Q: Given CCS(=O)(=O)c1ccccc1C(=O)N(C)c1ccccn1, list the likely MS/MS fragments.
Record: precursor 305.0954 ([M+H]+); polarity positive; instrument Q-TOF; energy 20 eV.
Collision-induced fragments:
intense: 197.027 [C9H9O3S+]. moderate: 168.996 [C7H5O3S+] 199.024 305.095 [C15H17N2O3S+].
